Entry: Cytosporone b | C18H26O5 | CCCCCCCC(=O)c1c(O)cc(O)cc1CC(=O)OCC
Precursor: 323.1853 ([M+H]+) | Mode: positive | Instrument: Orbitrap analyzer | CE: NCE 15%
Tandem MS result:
below 5%:
123.044, 249.149
5-30%:
67.054, 109.101, 197.081
above 30% of base peak:
57.070, 127.111, 277.144
